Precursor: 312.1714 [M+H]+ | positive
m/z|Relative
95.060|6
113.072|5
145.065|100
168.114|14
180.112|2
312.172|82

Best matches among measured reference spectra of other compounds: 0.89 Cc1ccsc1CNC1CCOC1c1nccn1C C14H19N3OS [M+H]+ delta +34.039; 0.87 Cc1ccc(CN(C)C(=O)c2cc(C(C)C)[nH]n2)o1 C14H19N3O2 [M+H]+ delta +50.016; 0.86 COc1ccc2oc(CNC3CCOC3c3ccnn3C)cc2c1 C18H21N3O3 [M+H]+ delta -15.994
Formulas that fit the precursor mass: C18H21N3O2 (+2.4 ppm), C15H25ClF3N (+4.4 ppm), C11H26FN5S2 (+8.9 ppm); 24 CHNOPSFCl formulas within 10 ppm
Which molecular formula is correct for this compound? C18H21N3O2
Which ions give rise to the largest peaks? 168.114 C8H14N3O+, 145.065 C10H9O+, 113.072 C5H9N2O+, 95.060 C5H7N2+
What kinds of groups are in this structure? secondary amine, benzene ring, furan, pyrazole
Elucidated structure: Cc1oc2ccccc2c1CNC1CCOC1c1ccnn1C
MS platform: Bruker timsTOF Pro 2
CE: 20 eV
Collision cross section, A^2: 163.4
